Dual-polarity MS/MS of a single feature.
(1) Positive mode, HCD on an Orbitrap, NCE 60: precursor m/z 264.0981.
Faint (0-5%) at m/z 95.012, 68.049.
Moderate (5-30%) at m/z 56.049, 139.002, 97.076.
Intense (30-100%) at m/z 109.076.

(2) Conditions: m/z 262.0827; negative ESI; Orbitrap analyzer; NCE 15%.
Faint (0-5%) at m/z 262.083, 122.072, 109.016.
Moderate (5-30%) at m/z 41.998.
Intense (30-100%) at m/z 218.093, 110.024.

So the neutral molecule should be 263.0908 from 264.0981 as [M+H]+, 263.0900 from 262.0827 as [M-H]-.
{"formula": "C12H13N3O4", "fragments": "from the [M-H]- precursor, 218.093 C11H12N3O2-, 110.024 C5H4NO2-, 41.998 CNO-", "smiles": "Cc1c(CNC(=O)c2ccc(C(=O)O)o2)cnn1C"}
